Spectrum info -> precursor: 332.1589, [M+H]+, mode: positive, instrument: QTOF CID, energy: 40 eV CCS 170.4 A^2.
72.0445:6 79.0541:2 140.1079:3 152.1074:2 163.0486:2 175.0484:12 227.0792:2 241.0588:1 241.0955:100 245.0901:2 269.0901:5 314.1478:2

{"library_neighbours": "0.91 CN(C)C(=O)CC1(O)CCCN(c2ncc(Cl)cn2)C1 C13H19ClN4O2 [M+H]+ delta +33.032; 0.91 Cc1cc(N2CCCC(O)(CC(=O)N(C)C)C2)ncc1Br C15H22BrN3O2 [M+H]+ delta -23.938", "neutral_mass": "331.1508", "formula": "C15H20F3N3O2", "fragments": "269.0901 C13H12F3N2O+; 241.0955 C12H12F3N2+; 175.0484 C7H6F3N2+; 140.1079 C8H14NO+; 72.0445 C3H6NO+", "groups": "amide; alcohol; pyridine; piperidine; trifluoromethyl", "smiles": "c1nc(N2CCCC(O)(CC(=O)N(C)C)C2)ccc1C(F)(F)F"}
